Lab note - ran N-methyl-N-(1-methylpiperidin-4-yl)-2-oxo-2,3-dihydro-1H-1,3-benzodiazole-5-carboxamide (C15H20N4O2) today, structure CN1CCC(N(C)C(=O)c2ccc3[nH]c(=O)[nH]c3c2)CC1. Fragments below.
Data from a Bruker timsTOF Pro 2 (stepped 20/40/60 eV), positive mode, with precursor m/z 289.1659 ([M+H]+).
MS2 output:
m/z|intensidade|atribuição
70.0655|5|C4H8N+
78.0340|4|C5H4N+
98.0967|64|C6H12N+
105.0451|35|C6H5N2+
129.1389|12|C7H17N2+
133.0400|50|C7H5N2O+
161.0349|100|C8H5N2O2+
289.1663|56|C15H21N4O2+
CCS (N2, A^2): 172.9
